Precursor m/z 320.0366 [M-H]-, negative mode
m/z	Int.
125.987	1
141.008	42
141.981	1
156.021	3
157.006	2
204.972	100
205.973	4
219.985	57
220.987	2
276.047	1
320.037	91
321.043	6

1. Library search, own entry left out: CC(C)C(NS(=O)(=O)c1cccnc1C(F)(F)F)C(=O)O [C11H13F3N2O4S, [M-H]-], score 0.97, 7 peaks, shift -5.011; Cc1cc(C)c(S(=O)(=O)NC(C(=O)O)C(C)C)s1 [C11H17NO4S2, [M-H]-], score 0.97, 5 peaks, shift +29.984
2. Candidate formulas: C12H16ClNO5S (+0.3 ppm), C18H8FNO4 (+0.4 ppm), C16H5F2N5O (-7.3 ppm); 82 CHNOPSFCl formulas within 10 ppm
3. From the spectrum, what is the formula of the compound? C12H16ClNO5S
4. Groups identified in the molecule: carboxylic acid, methoxy, sulfonamide, benzene ring, aryl chloride
5. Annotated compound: (2R)-2-(4-chloro-3-methoxybenzenesulfonamido)-3-methylbutanoic acid
6. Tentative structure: COc1cc(S(=O)(=O)NC(C(=O)O)C(C)C)ccc1Cl
7. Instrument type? Bruker timsTOF Pro 2
8. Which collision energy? stepped 20/40/60 eV
9. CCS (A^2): 165.9
